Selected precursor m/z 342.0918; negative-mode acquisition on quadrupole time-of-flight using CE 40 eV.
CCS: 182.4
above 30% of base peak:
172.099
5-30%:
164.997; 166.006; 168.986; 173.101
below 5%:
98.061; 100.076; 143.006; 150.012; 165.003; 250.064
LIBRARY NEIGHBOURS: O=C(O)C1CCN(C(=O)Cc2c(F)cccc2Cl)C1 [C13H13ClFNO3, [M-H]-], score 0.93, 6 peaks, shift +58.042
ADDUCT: [M-H]-
FORMULA: C16H19ClFNO4
RDBE: 7
SMILES: O=C(O)CCN(CC1CCCO1)C(=O)Cc1c(F)cccc1Cl
NAME: 3-[2-(2-chloro-6-fluorophenyl)-N-[(oxolan-2-yl)methyl]acetamido]propanoic acid
